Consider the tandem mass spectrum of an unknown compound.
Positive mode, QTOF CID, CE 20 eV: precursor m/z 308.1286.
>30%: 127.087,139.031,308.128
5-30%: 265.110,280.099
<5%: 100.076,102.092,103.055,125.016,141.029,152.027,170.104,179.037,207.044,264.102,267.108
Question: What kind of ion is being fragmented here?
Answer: [M+H]+
Question: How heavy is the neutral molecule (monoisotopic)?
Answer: 307.1200
Question: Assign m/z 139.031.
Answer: C8H8Cl+
Question: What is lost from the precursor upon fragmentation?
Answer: C2H4 (ethylene) to 280.099
Question: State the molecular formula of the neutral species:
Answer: C14H18ClN5O
Question: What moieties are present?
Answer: aniline nitrogen; benzene ring; aryl chloride
Question: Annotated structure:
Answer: Clc1ccc(CCn2nnnc2N2CCCOCC2)cc1
